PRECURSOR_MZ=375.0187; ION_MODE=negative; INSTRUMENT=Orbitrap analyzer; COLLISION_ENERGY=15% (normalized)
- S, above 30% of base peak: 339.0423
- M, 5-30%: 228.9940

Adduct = [M+Cl]-
Candidate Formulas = C14H14Cl2N4O2 (-0.2 ppm), C10H12ClF3N6S (+2.4 ppm), C10H9FN8O3S (-2.8 ppm); 65 CHNOPSFCl formulas within 5 ppm
Formula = C14H14Cl2N4O2
Neutral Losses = ClH (hydrogen chloride) to 339.0423
Smiles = c1(C2CN(CC(=O)Nc3ccc(Cl)c(Cl)c3)C2)nc(C)no1
